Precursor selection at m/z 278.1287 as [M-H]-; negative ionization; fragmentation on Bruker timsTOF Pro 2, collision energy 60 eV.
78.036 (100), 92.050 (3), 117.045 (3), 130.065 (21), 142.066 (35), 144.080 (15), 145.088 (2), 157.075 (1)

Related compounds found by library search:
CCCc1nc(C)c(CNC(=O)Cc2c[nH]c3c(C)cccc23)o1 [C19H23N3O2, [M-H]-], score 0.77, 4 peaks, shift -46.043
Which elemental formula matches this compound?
C17H17N3O
Assigned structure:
Cc1cccc2c(CC(=O)NCc3cccnc3)c[nH]c12
Q: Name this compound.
2-(7-methyl-1H-indol-3-yl)-N-[(pyridin-3-yl)methyl]acetamide
